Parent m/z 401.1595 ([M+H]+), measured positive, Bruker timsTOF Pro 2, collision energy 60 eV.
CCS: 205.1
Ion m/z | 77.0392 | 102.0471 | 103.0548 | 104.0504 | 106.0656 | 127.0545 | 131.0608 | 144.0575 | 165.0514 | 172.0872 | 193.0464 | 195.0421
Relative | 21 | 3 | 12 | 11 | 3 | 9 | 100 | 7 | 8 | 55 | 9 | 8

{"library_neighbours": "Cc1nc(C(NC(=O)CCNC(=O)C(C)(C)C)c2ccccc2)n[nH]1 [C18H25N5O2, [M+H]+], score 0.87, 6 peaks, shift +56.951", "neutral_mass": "400.1511", "candidate_formulas": "C18H28F4OS2 (+1.1 ppm), C21H19F3N4O (+2.8 ppm), C12H25FN6O6S (-4.5 ppm), C13H26F5N2O4P (-7.0 ppm), C22H25ClN2O3 (-7.9 ppm); 135 CHNOPSFCl formulas within 10 ppm", "formula": "C21H19F3N4O", "fragments": "193.0464 C11H7F2O+; 172.0872 C10H10N3+; 127.0545 C10H7+", "smiles": "Cc1nc(C(NC(=O)C2CC2c2ccc(C(F)(F)F)cc2)c2ccccc2)n[nH]1", "name": "N-[(5-methyl-1H-1,2,4-triazol-3-yl)(phenyl)methyl]-2-[4-(trifluoromethyl)phenyl]cyclopropane-1-carboxamide"}
